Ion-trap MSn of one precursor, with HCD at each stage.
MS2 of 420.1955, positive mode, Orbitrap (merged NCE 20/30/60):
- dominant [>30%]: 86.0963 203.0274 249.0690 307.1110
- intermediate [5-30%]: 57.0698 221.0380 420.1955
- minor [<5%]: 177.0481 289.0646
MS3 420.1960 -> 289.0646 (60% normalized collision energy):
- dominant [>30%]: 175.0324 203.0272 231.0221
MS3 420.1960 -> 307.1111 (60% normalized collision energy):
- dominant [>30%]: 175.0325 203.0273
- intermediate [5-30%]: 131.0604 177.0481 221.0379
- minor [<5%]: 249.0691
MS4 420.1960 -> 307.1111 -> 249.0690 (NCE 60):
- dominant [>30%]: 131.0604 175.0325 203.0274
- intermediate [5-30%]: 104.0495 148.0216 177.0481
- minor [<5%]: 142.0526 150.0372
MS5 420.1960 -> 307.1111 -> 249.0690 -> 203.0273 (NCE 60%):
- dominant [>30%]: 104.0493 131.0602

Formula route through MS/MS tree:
C21H30N3O4S+ -(C7H17NO)-> C14H13N2O3S+
C21H30N3O4S+ -(C6H11NO)-> C15H19N2O3S+ -(C3H6O)-> C12H13N2O2S+ -(C2H6O)-> C10H7N2OS+
PRECURSOR_TYPE: [M+H]+. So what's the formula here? C21H29N3O4S. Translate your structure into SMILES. CCOC(=O)c1sc2nc3c(cc2c1NC(=O)CNCC(C)C)COC(C)(C)C3.
